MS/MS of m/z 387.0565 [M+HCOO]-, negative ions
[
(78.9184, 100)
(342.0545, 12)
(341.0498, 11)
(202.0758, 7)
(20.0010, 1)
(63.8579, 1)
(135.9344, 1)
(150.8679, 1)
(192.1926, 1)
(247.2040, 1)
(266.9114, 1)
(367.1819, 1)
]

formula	C14H19BrN2O3
fragments	341.0498 C14H18BrN2O3-; 202.0758 C11H10N2O2-; 78.9184 Br-
smiles	COc1ccc(C(C)NC(=O)C2CC(O)CN2)cc1Br
instrument	Bruker timsTOF Pro 2
collision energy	40 eV
ccs	185.5
